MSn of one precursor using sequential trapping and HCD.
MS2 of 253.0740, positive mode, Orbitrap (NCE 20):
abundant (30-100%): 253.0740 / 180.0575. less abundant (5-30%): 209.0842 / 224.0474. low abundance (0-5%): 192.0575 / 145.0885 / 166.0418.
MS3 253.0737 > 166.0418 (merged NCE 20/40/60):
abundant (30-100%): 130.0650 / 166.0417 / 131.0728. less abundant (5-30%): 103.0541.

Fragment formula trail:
C12H14ClN2O2+ -(C3H5NO2)-> C9H9ClN+
1. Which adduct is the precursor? [M+H]+
2. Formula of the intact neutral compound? C12H13ClN2O2
3. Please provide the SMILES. O=C1Nc2ccc(Cl)cc2C2(CCNCC2)O1
